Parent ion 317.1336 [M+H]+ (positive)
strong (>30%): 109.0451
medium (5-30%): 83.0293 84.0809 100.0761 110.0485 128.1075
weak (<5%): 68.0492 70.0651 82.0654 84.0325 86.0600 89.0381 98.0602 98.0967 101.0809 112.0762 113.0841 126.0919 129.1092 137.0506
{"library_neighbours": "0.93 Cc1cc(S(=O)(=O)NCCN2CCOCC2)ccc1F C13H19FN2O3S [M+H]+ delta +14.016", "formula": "C14H21FN2O3S", "diagnostic_ions": "109.0451 = fluorobenzyl; 100.0761 = methylene-morpholinium", "groups": "tertiary amine, sulfonamide, benzene ring, morpholine, aryl fluoride", "smiles": "Cc1ccc(S(=O)(=O)NC(C)CN2CCOCC2)cc1F", "instrument": "Bruker timsTOF Pro 2", "collision_energy": "60 eV", "ccs": "169.6"}
